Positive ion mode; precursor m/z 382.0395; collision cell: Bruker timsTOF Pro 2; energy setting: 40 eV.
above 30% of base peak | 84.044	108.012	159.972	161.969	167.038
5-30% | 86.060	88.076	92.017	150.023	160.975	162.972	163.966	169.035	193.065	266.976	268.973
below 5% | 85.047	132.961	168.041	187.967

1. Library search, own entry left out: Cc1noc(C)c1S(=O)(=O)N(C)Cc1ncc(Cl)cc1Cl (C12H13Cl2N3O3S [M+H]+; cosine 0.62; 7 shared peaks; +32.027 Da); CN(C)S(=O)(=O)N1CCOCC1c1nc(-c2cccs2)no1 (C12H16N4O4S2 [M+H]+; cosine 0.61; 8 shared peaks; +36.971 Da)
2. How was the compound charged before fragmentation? [M+H]+
3. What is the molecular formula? C13H17Cl2N3O4S
4. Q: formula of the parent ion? C13H18Cl2N3O4S+
5. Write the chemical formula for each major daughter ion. 266.976 C8H9Cl2N2O2S+, 193.065 C6H13N2O3S+, 159.972 C6H4Cl2N+, 108.012 C2H6NO2S+, 92.017 C2H6NOS+, 88.076 C4H10NO+, 86.060 C4H8NO+, 84.044 C4H6NO+
6. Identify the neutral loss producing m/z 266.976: C5H9NO2
7. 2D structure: CN(CC(=O)Nc1c(Cl)cccc1Cl)S(=O)(=O)N1CCOCC1
